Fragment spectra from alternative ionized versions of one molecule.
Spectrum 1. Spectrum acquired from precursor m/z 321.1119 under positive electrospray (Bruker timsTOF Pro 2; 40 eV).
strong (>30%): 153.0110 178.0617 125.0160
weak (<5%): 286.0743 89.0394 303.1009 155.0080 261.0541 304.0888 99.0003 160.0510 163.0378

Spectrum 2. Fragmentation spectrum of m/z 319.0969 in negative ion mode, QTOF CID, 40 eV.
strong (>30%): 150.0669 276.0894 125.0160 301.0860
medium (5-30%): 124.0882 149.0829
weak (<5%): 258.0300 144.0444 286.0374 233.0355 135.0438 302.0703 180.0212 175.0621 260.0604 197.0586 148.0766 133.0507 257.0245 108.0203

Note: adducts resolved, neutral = 320.1046 from 321.1119 as [M+H]+, 320.1042 from 319.0969 as [M-H]-.
formula: C15H17ClN4O2
fragments: from the [M+H]+ precursor, 178.0617 C8H8N3O2+, 153.0110 C8H6ClO+, 125.0160 C7H6Cl+
smiles: Cc1cc(Cl)ccc1C(=O)Nc1c(C(C)C)n[nH]c1C(N)=O
